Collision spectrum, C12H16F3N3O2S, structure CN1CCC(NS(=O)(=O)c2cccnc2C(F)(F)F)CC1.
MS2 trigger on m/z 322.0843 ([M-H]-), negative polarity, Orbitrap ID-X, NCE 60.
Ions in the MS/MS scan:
strong (>30%): 63.962 146.022
medium (5-30%): 64.970 68.995 161.033
